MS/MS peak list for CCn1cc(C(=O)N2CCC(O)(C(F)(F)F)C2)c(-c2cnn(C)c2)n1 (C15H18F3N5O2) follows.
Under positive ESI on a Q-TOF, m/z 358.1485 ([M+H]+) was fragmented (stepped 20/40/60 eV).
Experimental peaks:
**dominant (>30%)** 175.062 / 203.094 / 358.149 [C15H19F3N5O2+]
**intermediate (5-30%)** 120.056 [C6H6N3+] / 134.035 [C6H4N3O+] / 148.051 / 160.039
**minor (<5%)** 119.061 / 121.040 [C6H5N2O+] / 132.056 [C7H6N3+] / 162.067 / 176.082 [C9H10N3O+] / 182.043 [C6H7F3NO2+]
Collision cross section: 185.9
